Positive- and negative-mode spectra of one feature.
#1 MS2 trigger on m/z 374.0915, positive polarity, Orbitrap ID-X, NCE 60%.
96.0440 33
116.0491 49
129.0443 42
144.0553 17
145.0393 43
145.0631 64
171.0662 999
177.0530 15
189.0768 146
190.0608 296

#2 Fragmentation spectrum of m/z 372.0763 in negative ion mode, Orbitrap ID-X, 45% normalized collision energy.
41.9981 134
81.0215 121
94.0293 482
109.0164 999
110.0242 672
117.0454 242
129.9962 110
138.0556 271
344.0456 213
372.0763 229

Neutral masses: 373.0842 from 374.0915 as [M+H]+, 373.0836 from 372.0763 as [M-H]-.
Question: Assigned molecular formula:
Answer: C16H15N5O4S
Question: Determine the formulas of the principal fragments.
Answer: from the [M-H]- precursor, 344.0456 C14H10N5O4S-; 129.9962 C4H4NO2S-; 94.0293 C5H4NO-; 41.9981 CNO-
Question: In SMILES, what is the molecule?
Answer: n1cn(-c2ccc(C(=O)NS(=O)(=O)c3cccnc3OCC)cc2)cn1
